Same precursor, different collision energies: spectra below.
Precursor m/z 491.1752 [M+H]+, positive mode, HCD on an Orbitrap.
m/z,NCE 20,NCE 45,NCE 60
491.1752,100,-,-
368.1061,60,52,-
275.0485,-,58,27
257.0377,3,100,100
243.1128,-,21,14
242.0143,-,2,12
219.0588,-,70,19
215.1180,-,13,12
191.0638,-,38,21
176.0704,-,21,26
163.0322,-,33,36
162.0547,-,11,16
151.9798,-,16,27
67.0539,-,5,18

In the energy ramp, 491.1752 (C26H27N4O4S+) starts as the base peak and 257.0377 (C13H9N2O2S+) ends as it.
{"fragments": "368.1061 C19H18N3O3S+; 257.0377 C13H9N2O2S+; 242.0143 C12H6N2O2S+; 219.0588 C11H11N2OS+; 215.1180 C13H15N2O+; 176.0704 C10H10NO2+; 162.0547 C9H8NO2+; 67.0539 C5H7+", "formula": "C26H26N4O4S", "smiles": "COc1cccc(NC(=O)C2CCCN(c3nc4ccsc4c(=O)n3-c3cccc(OC)c3)C2)c1", "name": "N-(3-METHOXYPHENYL)-1-[3-(3-METHOXYPHENYL)-4-OXO-3H,4H-THIENO[3,2-D]PYRIMIDIN-2-YL]PIPERIDINE-3-CARBOXAMIDE"}
